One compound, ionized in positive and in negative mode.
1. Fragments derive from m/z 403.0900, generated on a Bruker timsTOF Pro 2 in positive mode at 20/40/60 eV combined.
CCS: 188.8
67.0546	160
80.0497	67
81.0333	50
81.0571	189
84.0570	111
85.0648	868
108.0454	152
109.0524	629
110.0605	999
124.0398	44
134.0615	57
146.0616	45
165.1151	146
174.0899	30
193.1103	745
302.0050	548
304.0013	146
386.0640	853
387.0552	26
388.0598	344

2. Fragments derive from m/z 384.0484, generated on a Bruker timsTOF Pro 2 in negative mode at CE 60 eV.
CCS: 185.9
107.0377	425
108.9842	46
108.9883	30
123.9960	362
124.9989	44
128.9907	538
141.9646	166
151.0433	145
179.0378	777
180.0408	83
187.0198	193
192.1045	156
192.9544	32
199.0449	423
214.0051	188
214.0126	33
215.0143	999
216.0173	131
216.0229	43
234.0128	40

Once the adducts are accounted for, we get 385.0562 from 403.0900 as [M+NH4]+; 385.0557 from 384.0484 as [M-H]-.
1. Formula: C17H17ClFNO4S
2. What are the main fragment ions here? from the [M-H]- precursor, 192.9544 C6H3ClFO2S-; 128.9907 C6H3ClF-; 108.9842 C6H2Cl-; 107.0377 C6H5NO-
3. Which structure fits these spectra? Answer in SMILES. O=S(=O)(Nc1cccc(OCC2CCCO2)c1)c1ccc(Cl)cc1F
